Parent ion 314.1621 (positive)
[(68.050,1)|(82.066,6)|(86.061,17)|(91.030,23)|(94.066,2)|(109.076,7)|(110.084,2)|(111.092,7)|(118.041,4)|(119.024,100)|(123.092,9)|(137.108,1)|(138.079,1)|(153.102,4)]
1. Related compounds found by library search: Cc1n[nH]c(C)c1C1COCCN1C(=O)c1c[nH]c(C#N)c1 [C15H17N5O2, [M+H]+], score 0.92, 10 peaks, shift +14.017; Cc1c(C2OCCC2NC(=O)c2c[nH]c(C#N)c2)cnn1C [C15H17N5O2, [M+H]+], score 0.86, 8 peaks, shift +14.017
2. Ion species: [M+H]+
3. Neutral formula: C16H19N5O2
4. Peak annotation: 123.092 C7H11N2+; 119.024 C6H3N2O+; 111.092 C6H11N2+; 91.030 C5H3N2+; 86.061 C4H8NO+
5. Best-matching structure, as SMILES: Cc1nn(C)c(C)c1C1COCCN1C(=O)c1c[nH]c(C#N)c1
6. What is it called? 4-[3-(1,3,5-trimethyl-1H-pyrazol-4-yl)morpholine-4-carbonyl]-1H-pyrrole-2-carbonitrile
7. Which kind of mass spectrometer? Bruker timsTOF Pro 2
8. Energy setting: 60 eV
9. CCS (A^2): 180.7
